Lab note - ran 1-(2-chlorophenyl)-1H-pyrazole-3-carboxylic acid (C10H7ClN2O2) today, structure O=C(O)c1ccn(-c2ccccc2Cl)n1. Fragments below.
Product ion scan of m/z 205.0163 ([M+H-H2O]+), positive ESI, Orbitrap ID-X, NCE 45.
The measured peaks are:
170.0482 (39), 150.0112 (71), 142.0529 (999), 141.0454 (56), 139.0061 (59), 129.0108 (49), 115.0417 (116), 114.0340 (132)
